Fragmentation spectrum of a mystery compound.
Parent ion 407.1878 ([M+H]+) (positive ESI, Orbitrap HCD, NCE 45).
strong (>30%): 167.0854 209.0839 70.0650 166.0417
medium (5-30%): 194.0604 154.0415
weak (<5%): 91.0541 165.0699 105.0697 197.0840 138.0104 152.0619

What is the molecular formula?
C25H27ClN2O
In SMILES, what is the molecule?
OC(CN1CCN(c2cccc(Cl)c2)CC1)C(c1ccccc1)c1ccccc1
